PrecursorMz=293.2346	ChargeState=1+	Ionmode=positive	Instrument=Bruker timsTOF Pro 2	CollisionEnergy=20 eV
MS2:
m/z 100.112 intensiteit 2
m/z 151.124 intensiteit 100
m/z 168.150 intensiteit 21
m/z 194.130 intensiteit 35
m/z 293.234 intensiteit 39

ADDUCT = [M+H]+
FORMULA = C16H28N4O
GROUPS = urea, pyrazole
SMILES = Cc1nn(C)c(C)c1CC(C)NC(=O)NC1CCCC1C
